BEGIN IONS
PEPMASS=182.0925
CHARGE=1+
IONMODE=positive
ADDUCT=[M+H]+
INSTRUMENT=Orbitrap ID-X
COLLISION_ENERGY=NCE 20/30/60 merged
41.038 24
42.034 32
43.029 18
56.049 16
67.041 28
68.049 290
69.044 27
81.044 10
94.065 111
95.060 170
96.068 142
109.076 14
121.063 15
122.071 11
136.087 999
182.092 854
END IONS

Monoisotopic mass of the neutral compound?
181.0851
Precursor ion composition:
C8H12N3O2+
Fragment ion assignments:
136.087 C7H10N3+
Which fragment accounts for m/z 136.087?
C7H10N3+
Neutral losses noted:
CH2O2 (formic acid (or H2O + CO)) to 136.087
Which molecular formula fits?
C8H11N3O2
Rings/DBs:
5
What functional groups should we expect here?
carboxylic acid
Suggested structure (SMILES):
Cn1nc(C2CC2)nc1CC(=O)O
Common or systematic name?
2-(3-cyclopropyl-1-methyl-1H-1,2,4-triazol-5-yl)acetic acid
